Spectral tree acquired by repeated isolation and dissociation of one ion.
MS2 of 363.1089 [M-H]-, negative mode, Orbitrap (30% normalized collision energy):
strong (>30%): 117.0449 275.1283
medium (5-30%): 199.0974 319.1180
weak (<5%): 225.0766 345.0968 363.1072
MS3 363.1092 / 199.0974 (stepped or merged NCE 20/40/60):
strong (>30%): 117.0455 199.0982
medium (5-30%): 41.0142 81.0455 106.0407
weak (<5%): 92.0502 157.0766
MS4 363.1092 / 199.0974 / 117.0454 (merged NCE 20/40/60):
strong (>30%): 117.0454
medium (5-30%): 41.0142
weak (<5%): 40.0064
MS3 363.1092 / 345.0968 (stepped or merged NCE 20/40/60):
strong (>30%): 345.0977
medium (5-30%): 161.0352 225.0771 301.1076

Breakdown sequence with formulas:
C19H15N4O4-, minus H2O gives C19H13N4O3-
formula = C19H16N4O4
smiles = OC(=O)c1ccccc1Nc1cc(C)nc(Nc2cccc(C(=O)O)c2)n1
